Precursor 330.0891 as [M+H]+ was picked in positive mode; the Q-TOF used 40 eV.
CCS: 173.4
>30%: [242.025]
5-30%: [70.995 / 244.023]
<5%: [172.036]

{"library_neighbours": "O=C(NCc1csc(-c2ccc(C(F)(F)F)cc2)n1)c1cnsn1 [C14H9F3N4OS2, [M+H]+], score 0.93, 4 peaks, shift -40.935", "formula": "C14H14F3N3OS", "fragments": "242.025 C11H7F3NS+", "smiles": "CNCC(=O)NCc1csc(-c2ccc(C(F)(F)F)cc2)n1"}
